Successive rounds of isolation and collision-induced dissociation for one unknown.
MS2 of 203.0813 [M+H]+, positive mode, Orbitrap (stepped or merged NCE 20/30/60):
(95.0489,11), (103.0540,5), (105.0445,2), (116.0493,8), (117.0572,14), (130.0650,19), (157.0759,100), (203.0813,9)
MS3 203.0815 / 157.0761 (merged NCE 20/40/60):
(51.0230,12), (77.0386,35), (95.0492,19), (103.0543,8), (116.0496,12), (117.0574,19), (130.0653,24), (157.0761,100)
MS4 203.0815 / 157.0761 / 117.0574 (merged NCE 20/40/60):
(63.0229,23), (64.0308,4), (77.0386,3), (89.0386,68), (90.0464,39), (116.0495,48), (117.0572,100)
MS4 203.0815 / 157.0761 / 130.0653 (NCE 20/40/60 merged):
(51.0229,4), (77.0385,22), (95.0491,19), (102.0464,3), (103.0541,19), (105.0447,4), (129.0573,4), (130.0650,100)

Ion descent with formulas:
C11H11N2O2+, minus CH2O2 gives C10H9N2+, minus C2H2N gives C8H7N+
C11H11N2O2+, minus CH2O2 gives C10H9N2+, minus CHN gives C9H8N+
{"formula": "C11H10N2O2", "smiles": "n1c(CC(=O)O)ccn1-c1ccccc1"}
